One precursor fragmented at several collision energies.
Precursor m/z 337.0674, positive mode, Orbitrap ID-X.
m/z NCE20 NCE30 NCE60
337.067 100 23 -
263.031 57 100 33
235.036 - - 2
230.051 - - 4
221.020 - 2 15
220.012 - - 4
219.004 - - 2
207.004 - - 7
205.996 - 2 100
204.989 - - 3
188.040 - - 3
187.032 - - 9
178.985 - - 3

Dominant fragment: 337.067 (C15H17N2O3S2+) at low energy, 205.996 (C9H6N2S2+) at high energy.
Anyone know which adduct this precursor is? [M+H]+. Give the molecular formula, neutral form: C15H16N2O3S2. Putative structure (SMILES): CCOC(=O)C1CCc2sc3ncnc(SCC(C)=O)c3c21. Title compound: ethyl 4-[(2-oxopropyl)sulfanyl]-6,7-dihydro-5H-cyclopenta[4,5]thieno[2,3-d]pyrimidine-5-carboxylate.
